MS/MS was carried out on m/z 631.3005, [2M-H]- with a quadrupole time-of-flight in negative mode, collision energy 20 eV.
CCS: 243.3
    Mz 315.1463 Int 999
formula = C16H20N4O3
precursor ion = C32H39N8O6-
